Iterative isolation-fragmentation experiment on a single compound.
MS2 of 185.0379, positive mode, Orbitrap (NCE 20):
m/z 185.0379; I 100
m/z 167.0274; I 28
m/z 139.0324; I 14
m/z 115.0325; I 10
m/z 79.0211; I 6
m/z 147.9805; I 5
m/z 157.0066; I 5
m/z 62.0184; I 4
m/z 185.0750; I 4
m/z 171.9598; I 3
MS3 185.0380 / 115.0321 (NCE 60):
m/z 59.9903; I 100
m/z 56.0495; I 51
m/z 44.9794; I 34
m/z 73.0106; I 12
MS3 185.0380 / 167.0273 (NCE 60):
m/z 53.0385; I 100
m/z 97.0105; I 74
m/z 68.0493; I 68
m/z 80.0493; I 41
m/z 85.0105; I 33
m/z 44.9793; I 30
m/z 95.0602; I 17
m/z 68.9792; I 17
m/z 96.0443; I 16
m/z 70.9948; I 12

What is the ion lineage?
C7H9N2O2S+, minus C3H2O2 gives C4H7N2S+
C7H9N2O2S+, minus H2O gives C7H7N2OS+
ADDUCT	[M+H]+
FORMULA	C7H8N2O2S
SMILES	Nc1nc(C2CC2)c(C(=O)O)s1
